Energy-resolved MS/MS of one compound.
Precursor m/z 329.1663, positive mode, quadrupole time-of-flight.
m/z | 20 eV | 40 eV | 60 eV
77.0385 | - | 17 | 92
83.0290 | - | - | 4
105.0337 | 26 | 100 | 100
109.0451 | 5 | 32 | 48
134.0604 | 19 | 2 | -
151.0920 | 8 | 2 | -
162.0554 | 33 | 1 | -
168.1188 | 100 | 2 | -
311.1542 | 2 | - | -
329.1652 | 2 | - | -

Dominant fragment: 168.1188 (C10H15FN+) at low energy, 105.0337 (C7H5O+) at high energy.
Adduct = [M+H]+
Fragments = 168.1188 C10H15FN+; 162.0554 C9H8NO2+; 134.0604 C8H8NO+; 109.0451 C7H6F+; 105.0337 C7H5O+; 77.0385 C6H5+
Formula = C19H21FN2O2
Smiles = CC(CCc1cccc(F)c1)NC(=O)CNC(=O)c1ccccc1
